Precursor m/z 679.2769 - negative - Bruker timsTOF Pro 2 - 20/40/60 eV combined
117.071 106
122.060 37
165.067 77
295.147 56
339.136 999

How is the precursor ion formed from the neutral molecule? [2M-H]-. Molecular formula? C19H20N2O4. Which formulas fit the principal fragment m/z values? 339.136 C19H19N2O4-; 295.147 C18H19N2O2-; 165.067 C8H9N2O2-; 122.060 C7H8NO-; 117.071 C9H9-. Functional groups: carboxylic acid, amide, benzene ring, pyrrolidine. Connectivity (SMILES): Cc1nc(C2CC2)oc1C(=O)N1CC(C(=O)O)C(c2ccccc2)C1. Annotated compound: (3S,4R)-1-(2-cyclopropyl-4-methyl-1,3-oxazole-5-carbonyl)-4-phenylpyrrolidine-3-carboxylic acid.
